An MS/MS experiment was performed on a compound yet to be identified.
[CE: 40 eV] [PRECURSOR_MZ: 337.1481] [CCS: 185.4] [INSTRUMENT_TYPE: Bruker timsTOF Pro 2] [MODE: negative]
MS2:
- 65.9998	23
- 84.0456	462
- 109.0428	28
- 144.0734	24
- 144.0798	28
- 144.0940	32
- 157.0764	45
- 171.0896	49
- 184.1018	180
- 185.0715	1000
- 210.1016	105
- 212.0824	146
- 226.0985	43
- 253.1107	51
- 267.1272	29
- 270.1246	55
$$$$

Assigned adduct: [M-H]-. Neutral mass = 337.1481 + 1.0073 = 338.1554 Da.
Accurate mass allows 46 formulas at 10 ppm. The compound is C16H20F2N4O2 (-0.2 ppm, 8 rings plus double bonds).
Sub-formulas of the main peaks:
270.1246 C15H16N3O2-, loss of CH3F2N
226.0985 C13H12N3O-, loss of C3H7F2NO
212.0824 C12H10N3O-, loss of C4H9F2NO
185.0715 C11H9N2O-, loss of C5H10F2N2O
171.0896 C6H11N4O2-, loss of C10H8F2
157.0764 C10H9N2-, loss of C6H10F2N2O2
84.0456 C4H6NO-, loss of C12H13F2N3O
Result: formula C16H20F2N4O2, SMILES Cc1ccc(-n2cc(NC(=O)N(CCO)CC(F)F)cn2)c(C)c1
